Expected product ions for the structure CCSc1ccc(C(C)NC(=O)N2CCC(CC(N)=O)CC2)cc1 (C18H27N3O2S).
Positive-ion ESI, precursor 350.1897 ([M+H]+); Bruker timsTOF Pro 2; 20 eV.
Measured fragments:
165.0740 (100%); 169.0969 (12%); 169.1009 (9%); 126.0914 (9%); 273.1565 (2%); 152.0715 (2%)
CCS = 268.6
